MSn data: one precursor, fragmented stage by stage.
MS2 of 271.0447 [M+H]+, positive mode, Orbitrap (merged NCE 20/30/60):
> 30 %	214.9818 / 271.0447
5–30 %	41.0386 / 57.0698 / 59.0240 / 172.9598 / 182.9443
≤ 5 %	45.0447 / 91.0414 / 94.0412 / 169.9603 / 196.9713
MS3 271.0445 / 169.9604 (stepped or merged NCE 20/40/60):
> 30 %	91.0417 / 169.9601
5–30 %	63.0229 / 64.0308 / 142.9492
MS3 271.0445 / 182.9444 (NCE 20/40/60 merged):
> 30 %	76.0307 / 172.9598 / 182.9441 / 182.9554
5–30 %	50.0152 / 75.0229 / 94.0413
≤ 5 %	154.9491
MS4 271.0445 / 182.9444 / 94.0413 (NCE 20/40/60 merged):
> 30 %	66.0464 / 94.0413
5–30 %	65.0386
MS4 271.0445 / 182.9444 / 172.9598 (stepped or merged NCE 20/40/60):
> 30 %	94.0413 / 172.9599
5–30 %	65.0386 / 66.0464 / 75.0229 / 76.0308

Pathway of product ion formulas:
C11H16BrN2O+, minus C5H11NO gives C6H5BrN+
C11H16BrN2O+, minus C4H12N2 gives C7H4BrO+
Q: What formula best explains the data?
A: C11H15BrN2O
Q: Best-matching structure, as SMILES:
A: CCCCNNC(=O)c1ccc(Br)cc1
